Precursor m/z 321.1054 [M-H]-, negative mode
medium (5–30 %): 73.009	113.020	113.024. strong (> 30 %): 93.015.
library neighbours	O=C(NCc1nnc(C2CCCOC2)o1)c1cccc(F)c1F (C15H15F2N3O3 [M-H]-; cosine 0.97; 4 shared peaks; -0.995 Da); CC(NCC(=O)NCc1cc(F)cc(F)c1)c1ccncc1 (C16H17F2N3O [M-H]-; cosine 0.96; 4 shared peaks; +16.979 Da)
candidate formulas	C16H16F2N2O3 (-0.7 ppm), C21H19ClO (+0.7 ppm), C13H23ClN2O3S (+2.7 ppm), C16H19ClF4 (+4.8 ppm), C10H19ClN6O4 (-9.2 ppm); 62 CHNOPSFCl formulas within 10 ppm
formula	C16H16F2N2O3
fragments	113.020 C6H3F2-; 93.015 C6H2F-; 73.009 C6H-
smiles	CCOc1cc(CNC(=O)c2c(F)ccc(F)c2OC)ccn1
instrument	Bruker timsTOF Pro 2
collision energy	60 eV
ccs	177.0
